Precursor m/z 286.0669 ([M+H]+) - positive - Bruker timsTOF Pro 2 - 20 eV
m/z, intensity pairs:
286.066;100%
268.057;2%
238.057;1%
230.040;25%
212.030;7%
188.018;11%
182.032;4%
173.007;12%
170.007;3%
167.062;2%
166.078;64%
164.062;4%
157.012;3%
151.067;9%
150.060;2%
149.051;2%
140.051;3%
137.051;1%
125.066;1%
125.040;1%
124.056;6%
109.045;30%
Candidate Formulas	C9H6F3N7O (+3.6 ppm), C11H12FN3O3S (+4.5 ppm), C9H14F3N3S2 (+5.3 ppm), C12H5F2N7 (+7.6 ppm), C9H20NO3PS2 (-9.1 ppm); 43 CHNOPSFCl formulas within 10 ppm
Formula	C11H12FN3O3S
Diagnostic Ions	109.045 = fluorobenzyl
Smiles	CCc1nc(NS(=O)(=O)c2cccc(F)c2C)no1
Name	N-(5-ethyl-1,2,4-oxadiazol-3-yl)-3-fluoro-2-methylbenzene-1-sulfonamide
